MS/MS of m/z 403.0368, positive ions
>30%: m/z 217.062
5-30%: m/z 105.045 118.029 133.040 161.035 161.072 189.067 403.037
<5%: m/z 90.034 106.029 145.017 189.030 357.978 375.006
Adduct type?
[M+H]+
Formula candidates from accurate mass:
C18H12Cl2N4O3 (+2.2 ppm), C12H13Cl2N8O2P (+4.8 ppm), C21H16ClFOS2 (-4.9 ppm), C13H8ClN10O2P (+9.3 ppm); 276 CHNOPSFCl formulas within 10 ppm
Formula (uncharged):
C18H12Cl2N4O3
Main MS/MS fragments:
189.067 C10H9N2O2+, 161.072 C9H9N2O+, 161.035 C8H5N2O2+, 133.040 C7H5N2O+
Which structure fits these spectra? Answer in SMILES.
Clc1cccc(Cl)c1-c1noc(-c2ccc3c(=O)n(CC)c(=O)[nH]c3c2)n1
Can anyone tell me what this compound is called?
7-[3-(2,6-dichlorophenyl)-1,2,4-oxadiazol-5-yl]-3-ethyl-1,2,3,4-tetrahydroquinazoline-2,4-dione
MS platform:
Bruker timsTOF Pro 2
Which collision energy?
20/40/60 eV combined
Collision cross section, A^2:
196.3
